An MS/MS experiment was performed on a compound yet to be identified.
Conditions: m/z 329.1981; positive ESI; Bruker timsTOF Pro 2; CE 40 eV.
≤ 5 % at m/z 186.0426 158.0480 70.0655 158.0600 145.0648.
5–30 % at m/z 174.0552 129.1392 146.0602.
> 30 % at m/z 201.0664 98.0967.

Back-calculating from [M+H]+, 329.1981 - 1.0073 yields a neutral mass of 328.1908 Da.
Formula: C18H24N4O2, +2.7 ppm, RDBE 9 (one of 29 candidates at 10 ppm).
Main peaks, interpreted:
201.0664 C11H9N2O2+, loss of C7H16N2
186.0426 C10H6N2O2+, loss of C8H19N2
129.1392 C7H17N2+, loss of C11H8N2O2
98.0967 C6H12N+, loss of C12H13N3O2
Fragment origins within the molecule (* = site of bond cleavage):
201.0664 *C(=O)c1c[nH]nc1-c1ccc(OC)cc1
186.0426 *Oc1ccc(-c2n[nH]cc2C(*)=O)cc1
129.1392 *N(C)C1CCN(C)CC1
98.0967 *C1CCN(C)CC1
Match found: C18H24N4O2 / COc1ccc(-c2n[nH]cc2C(=O)N(C)C2CCN(C)CC2)cc1
